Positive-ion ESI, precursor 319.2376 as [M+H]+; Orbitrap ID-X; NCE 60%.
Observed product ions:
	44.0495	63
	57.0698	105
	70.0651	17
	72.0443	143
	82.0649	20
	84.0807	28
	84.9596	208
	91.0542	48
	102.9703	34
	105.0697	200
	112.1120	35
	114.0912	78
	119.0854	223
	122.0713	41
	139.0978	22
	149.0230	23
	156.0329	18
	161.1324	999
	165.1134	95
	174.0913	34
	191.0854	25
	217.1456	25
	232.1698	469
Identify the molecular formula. C19H30N2O2. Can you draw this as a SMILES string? CC(C)Cc1ccc(C(C)C(=O)NCCN2CCOCC2)cc1.
